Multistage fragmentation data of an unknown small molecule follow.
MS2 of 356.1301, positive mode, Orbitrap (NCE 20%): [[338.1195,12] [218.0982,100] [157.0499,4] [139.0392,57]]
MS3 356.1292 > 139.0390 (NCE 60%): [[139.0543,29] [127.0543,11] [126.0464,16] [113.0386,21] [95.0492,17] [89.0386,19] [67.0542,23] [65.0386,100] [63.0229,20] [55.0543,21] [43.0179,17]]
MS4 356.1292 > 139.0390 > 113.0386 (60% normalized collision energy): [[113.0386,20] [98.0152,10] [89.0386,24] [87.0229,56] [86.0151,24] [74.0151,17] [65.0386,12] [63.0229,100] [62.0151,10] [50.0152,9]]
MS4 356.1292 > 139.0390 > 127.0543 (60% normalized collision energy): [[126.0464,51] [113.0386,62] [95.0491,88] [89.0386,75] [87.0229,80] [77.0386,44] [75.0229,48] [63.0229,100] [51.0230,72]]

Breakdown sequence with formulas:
C20H19FNO4+ -(C13H12FNO)-> C7H7O3+
Q: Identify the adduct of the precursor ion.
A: [M+H]+
Q: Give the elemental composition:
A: C20H18FNO4
Q: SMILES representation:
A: COc1cccc(-c2ccc(NC(=O)C3=C(C(=O)O)CCC3)c(F)c2)c1
Q: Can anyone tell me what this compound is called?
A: Vidofludimus
